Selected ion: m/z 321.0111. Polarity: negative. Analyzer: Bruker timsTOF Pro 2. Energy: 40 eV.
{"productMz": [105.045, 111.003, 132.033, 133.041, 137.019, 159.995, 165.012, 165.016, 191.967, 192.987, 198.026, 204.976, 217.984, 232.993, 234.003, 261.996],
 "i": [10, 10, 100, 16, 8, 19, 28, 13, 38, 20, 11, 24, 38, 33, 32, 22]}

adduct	[M-H]-
formula	C14H11ClN2O3S
smiles	CNC(=O)c1cnc(C=Cc2ccc(C(=O)O)cc2Cl)s1
